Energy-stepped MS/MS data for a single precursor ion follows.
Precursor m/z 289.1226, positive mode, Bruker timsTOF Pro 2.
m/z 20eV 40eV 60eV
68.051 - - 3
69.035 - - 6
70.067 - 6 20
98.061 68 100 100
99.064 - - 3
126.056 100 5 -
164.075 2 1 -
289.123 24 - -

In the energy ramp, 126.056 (C6H8NO2+) starts as the base peak and 98.061 (C5H8NO+) ends as it.
1. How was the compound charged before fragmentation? [M+H]+
2. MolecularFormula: C12H20N2O4S
3. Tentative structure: O=C(CN1CCCC1=O)NCC1CCCCS1(=O)=O
